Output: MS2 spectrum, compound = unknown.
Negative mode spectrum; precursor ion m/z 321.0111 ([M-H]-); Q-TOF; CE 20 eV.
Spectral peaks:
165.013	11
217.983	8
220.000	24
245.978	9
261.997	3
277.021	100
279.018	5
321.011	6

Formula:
C14H11ClN2O3S
Report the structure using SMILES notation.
c1(C=Cc2ccc(C(=O)O)cc2Cl)ncc(C(=O)NC)s1
